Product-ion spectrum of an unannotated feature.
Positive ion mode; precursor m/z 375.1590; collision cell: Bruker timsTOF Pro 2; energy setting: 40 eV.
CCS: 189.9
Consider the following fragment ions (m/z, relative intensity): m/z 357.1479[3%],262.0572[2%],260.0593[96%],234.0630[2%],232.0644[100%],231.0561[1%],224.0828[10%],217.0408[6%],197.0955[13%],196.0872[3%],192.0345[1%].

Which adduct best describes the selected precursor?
[M+H]+
Best-fit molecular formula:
C19H23ClN4O2
Q: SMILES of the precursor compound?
Cc1cc(C)nc(Nc2ccc(Cl)c(C(=O)N3CCCC(C)(O)C3)c2)n1
